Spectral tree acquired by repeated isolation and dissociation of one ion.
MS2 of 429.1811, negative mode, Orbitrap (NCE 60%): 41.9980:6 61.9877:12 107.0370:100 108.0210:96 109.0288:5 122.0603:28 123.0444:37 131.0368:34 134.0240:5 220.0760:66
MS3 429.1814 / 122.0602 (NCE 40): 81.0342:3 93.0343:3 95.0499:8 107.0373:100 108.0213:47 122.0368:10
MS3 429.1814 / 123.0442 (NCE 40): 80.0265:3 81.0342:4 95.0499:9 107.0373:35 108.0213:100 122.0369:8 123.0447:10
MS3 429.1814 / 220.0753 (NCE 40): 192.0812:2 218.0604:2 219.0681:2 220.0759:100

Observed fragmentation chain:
C26H25N2O4-, minus C19H17NO3 gives C7H8NO-
C26H25N2O4-, minus C19H18N2O2 gives C7H7O2-
C26H25N2O4-, minus C11H15NO3 gives C15H10NO-
{"adduct": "[M-H]-", "formula": "C26H26N2O4", "smiles": "COc1ccc(C(CNC(=O)COc2ccccc2OC)c2c[nH]c3ccccc23)cc1"}
